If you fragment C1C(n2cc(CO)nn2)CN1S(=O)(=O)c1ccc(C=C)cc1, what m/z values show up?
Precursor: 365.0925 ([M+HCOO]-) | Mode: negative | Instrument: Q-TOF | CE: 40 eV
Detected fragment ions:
{x=98.0351 y=268 [C3H4N3O-]; x=119.0492 y=112; x=182.0290 y=999 [C8H8NO2S-]}
Ion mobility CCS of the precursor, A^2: 185.7
